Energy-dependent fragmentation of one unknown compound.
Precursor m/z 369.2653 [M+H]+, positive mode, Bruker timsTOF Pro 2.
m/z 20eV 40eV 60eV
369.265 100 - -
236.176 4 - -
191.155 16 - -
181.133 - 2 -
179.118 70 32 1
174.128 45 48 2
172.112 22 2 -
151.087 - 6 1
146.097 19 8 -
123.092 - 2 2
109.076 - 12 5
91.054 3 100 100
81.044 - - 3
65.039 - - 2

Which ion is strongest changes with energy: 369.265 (C22H33N4O+) at the low end, 91.054 (C7H7+) at the high end.
1. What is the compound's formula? C22H32N4O
2. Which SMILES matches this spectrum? C1CC(NC2CCCOC2c2cnn(CC)c2)CCN1Cc1ccccc1
3. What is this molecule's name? 1-benzyl-N-[(2R,3S)-2-(1-ethyl-1H-pyrazol-4-yl)oxan-3-yl]piperidin-4-amine
